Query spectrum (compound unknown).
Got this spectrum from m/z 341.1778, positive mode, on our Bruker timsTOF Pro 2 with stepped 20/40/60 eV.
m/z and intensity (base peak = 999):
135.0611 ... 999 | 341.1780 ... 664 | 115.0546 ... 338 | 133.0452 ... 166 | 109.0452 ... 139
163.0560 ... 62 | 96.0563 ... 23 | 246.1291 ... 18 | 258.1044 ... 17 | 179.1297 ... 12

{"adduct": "[M+H]+", "formula": "C19H21FN4O", "smiles": "O=C(N1CCC(Nc2cccnn2)CC1)C1(c2ccc(F)cc2)CC1"}
